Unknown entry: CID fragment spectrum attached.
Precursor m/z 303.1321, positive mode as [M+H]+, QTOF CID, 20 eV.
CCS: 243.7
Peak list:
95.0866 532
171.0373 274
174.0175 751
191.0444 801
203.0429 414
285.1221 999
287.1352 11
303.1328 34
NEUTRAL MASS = 302.1242
PRECURSOR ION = C14H18F3N2O2+
FRAGMENTS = 285.1221 C14H16F3N2O+, 203.0429 C8H6F3N2O+, 191.0444 C7H6F3N2O+, 174.0175 C7H3F3NO+, 95.0866 C7H11+
FORMULA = C14H17F3N2O2
SMILES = O=C(NCC(O)C1CCCC1)c1cccnc1C(F)(F)F
